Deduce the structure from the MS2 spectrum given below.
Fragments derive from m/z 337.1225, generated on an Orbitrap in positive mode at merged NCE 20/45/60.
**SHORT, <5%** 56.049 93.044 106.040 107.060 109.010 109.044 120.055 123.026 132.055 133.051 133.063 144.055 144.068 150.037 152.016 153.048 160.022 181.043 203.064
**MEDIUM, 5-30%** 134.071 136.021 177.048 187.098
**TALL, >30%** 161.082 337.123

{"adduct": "[M+H]+", "precursor_ion": "C17H17N6S+", "formula": "C17H16N6S", "groups": "benzene ring, piperazine, pyrazole", "smiles": "c1ccc2c(N3CCN(c4nccn5nccc45)CC3)nsc2c1", "name": "3-(4-{pyrazolo[1,5-a]pyrazin-4-yl}piperazin-1-yl)-1,2-benzothiazole"}
